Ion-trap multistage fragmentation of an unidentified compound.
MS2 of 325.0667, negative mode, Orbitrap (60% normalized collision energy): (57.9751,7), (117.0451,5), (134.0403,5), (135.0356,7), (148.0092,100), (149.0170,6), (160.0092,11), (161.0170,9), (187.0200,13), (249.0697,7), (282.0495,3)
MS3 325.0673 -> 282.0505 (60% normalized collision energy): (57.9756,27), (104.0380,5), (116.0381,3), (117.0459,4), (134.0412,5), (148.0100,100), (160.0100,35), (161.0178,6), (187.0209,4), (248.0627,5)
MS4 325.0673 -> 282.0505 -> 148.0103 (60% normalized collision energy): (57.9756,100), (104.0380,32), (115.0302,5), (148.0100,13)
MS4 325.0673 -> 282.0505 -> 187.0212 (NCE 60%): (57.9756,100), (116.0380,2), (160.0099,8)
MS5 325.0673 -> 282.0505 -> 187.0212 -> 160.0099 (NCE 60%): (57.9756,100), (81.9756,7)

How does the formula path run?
C15H10FN6S- -(HN3)-> C15H9FN3S- -(C8H5FN)-> C7H4N2S-
{"adduct": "[M-H]-", "formula": "C15H11FN6S", "smiles": "Fc1ccc(-n2nnnc2CSc2nc3ccccc3[nH]2)cc1"}
